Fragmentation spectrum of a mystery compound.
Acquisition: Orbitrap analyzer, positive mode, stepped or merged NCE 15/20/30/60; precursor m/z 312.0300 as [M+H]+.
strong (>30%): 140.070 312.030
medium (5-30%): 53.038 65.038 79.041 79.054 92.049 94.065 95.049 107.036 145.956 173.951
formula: C13H11Cl2N3O2
smiles: c1cc(CNC(=O)c2c(Cl)cncc2Cl)nc(OC)c1
